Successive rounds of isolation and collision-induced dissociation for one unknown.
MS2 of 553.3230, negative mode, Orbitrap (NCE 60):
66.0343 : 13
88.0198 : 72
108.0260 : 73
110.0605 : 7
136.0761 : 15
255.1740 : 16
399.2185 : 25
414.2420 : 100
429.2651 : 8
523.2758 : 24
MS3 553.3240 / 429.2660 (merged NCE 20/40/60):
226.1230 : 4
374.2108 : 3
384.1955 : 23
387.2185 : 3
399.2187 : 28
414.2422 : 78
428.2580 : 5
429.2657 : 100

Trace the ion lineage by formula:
C33H43F2N2O3-, minus C4H8F2NO gives C29H35NO2-
{"adduct": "[M-H]-", "formula": "C33H44F2N2O3", "smiles": "CC1(C)CCC2(NC(=O)C(C)(F)F)CCC3(C)C(C(=O)C=C4C5(C)C=C(C#N)C(=O)C(C)(C)C5CCC43C)C2C1", "name": "Omaveloxolone"}
